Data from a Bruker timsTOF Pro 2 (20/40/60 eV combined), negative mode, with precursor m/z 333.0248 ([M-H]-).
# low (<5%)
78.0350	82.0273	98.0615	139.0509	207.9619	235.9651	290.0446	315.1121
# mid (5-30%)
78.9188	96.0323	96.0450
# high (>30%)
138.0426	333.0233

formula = C15H15BrN2O2
smiles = Cc1cc(CC(=O)NC2CCc3cc(Br)ccc32)no1
